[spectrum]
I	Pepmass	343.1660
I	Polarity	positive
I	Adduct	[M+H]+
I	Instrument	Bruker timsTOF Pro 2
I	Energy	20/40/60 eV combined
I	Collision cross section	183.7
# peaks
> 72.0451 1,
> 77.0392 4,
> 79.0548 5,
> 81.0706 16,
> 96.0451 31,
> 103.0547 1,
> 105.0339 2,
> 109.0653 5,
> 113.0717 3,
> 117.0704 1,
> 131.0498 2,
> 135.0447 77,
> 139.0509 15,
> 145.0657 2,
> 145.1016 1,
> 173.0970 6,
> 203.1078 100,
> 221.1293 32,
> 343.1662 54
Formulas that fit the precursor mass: C19H22N2O4 (+2.2 ppm), C16H29ClF2OS (-2.5 ppm), C18H25F2O2P (+7.9 ppm); 56 CHNOPSFCl formulas within 10 ppm. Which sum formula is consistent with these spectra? C19H22N2O4. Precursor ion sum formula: C19H23N2O4+. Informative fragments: 77.0392 = phenyl. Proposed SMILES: C(=O)(NCc1cc(C)no1)C1(c2ccc3c(c2)OCO3)CCCCC1.
